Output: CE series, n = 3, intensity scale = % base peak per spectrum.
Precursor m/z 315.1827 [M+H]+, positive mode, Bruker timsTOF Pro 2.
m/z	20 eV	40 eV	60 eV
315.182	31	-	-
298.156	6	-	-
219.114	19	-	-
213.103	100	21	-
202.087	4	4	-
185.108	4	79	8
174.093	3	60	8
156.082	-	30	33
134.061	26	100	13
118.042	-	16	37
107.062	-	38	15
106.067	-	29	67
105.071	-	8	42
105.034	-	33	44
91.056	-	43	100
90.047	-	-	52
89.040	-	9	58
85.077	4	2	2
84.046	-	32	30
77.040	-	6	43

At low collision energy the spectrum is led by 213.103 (C13H13N2O+); at high energy, 91.056 (C7H7+) takes over.
Which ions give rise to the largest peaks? 219.114 C12H15N2O2+; 213.103 C13H13N2O+; 185.108 C12H13N2+; 174.093 C11H12NO+; 156.082 C11H10N+; 134.061 C8H8NO+; 107.062 C6H7N2+; 106.067 C7H8N+
Elemental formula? C17H22N4O2
Give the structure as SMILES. Cc1cc(C)n(Cc2ccc(C(=O)NCCCC(N)=O)cc2)n1
